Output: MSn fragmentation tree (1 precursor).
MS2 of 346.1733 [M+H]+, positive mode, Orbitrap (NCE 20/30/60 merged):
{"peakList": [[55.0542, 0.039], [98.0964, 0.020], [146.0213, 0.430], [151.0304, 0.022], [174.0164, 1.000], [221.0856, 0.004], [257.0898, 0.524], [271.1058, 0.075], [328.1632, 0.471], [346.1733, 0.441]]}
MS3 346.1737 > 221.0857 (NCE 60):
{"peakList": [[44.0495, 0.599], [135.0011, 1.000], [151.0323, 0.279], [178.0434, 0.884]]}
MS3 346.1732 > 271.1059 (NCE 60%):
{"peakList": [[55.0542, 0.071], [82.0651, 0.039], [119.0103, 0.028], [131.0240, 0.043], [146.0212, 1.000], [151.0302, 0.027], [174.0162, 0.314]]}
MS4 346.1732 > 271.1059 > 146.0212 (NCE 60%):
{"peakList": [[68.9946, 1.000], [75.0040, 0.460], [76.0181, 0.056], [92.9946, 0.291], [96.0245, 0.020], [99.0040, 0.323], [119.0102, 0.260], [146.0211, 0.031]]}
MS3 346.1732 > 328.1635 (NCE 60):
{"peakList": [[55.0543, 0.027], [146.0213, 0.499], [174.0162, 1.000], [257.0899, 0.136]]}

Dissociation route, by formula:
C16H23F3N3O2+ -(C3H9NO)-> C13H14F3N2O+ -(C7H11NO)-> C6H3F3N+
C16H23F3N3O2+ -(H2O)-> C16H21F3N3O+
Neutral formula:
C16H22F3N3O2
Suggested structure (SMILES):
CC1CN(C(=O)c2ccncc2C(F)(F)F)CCN1CC(C)(C)O
